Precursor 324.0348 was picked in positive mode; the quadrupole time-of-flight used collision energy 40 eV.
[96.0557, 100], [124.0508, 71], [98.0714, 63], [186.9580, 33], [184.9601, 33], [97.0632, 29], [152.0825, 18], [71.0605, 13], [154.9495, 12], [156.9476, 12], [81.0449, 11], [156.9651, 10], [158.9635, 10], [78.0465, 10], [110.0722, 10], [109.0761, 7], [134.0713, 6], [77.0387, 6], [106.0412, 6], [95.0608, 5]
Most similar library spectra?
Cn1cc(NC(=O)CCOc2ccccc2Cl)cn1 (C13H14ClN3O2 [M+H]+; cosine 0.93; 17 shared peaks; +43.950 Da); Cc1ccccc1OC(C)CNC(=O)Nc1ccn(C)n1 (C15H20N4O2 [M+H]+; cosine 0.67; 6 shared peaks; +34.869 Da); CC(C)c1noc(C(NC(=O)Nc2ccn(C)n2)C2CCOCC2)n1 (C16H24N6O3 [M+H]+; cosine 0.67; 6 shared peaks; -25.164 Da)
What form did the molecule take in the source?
[M+H]+
Composition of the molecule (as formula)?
C13H14BrN3O2
Which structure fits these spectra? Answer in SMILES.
Cn1cc(NC(=O)CCOc2ccc(Br)cc2)cn1
State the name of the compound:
3-(4-bromophenoxy)-N-(1-methyl-1H-pyrazol-4-yl)propanamide
